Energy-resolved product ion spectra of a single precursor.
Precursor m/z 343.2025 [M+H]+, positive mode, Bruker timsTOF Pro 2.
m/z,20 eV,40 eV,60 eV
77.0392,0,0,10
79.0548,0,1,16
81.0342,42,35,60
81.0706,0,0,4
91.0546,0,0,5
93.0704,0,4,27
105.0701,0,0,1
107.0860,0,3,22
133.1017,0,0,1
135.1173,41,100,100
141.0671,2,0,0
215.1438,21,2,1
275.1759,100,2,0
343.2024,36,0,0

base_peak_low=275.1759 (C16H23N2O2+); base_peak_high=135.1173 (C10H15+)
Q: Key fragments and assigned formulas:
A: 275.1759 C16H23N2O2+; 135.1173 C10H15+; 107.0860 C8H11+; 93.0704 C7H9+; 81.0342 C5H5O+; 79.0548 C6H7+
Q: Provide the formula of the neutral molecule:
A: C20H26N2O3
Q: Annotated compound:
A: N-(adamantan-1-yl)-1-[(furan-2-yl)methyl]-5-oxopyrrolidine-3-carboxamide
Q: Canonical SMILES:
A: O=C(NC12CC3CC(CC(C3)C1)C2)C1CC(=O)N(Cc2ccco2)C1
